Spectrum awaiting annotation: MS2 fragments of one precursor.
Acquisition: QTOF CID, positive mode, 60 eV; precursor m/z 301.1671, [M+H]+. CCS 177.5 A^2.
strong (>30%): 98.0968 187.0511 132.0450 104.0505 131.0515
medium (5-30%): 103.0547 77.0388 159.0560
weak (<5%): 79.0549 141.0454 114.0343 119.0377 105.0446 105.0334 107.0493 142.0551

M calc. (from [M+H]+): 301.1671 - 1.0073 = 300.1598 Da
25 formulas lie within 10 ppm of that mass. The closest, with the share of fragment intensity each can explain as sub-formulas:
C14H25N2O3P -1.5 ppm, 50%
C9H20N10S +1.7 ppm, 68%
C16H20N4O2 +4.0 ppm, 76%
C9H17FN10O +9.1 ppm, 54%
Taking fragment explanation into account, C16H20N4O2 ranks highest (+4.0 ppm; RDBE 9).
Fragment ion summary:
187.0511 C10H7N2O2+, loss of C6H14N2
159.0560 C9H7N2O+, loss of C7H14N2O
98.0968 C6H12N+, loss of C10H9N3O2
79.0549 C6H7+, loss of C10H14N4O2
77.0388 C6H5+, loss of C10H16N4O2; phenyl
The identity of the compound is O=C(NCC1CCNCC1)c1cc(-c2ccccc2O)[nH]n1, formula C16H20N4O2.
